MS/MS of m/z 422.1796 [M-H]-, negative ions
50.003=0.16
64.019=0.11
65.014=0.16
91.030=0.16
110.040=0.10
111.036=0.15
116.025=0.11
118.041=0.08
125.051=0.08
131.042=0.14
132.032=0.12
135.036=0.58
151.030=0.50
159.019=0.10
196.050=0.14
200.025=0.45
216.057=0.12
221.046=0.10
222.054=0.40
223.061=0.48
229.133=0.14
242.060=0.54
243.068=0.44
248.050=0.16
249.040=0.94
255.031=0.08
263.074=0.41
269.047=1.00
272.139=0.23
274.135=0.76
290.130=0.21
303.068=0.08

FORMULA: C20H24F3N5O2
SMILES: CC1CCCCN1CC(=O)Nc1ccc(F)c(NC(=O)c2cnn(C)c2C(F)F)c1
INSTRUMENT: Orbitrap ID-X
COLLISION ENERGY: 60% (normalized)
